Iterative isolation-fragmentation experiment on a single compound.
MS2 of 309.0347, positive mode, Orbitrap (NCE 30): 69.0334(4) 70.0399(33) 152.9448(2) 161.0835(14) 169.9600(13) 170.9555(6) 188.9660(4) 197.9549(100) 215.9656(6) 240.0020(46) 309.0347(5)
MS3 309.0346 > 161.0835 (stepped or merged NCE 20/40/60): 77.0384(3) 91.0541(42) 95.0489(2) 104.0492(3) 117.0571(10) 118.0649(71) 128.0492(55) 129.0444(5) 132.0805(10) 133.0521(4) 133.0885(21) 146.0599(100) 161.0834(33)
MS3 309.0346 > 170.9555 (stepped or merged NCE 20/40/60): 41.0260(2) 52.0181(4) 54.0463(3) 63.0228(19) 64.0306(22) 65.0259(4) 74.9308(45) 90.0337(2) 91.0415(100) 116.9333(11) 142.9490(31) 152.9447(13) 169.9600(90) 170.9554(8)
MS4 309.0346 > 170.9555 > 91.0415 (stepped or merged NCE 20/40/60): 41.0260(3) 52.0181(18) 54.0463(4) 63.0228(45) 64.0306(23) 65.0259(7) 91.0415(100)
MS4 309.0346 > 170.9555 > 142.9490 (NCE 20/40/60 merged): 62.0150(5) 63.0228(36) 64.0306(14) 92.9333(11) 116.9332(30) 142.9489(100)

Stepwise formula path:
C12H14BrN4O+ -(C2H3BrN3)-> C10H11NO+
1. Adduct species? [M+H]+
2. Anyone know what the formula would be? C12H13BrN4O
3. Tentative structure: CC(CC(=O)Nc1ccc(Br)cc1)n1cncn1
4. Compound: N-(4-bromophenyl)-3-(1H-1,2,4-triazol-1-yl)butanamide
